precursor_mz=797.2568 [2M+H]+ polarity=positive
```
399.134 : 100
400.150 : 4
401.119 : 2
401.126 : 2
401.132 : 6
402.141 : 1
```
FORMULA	C16H22N4O6S
INSTRUMENT	Bruker timsTOF Pro 2
COLLISION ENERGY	20 eV
CCS	265.4
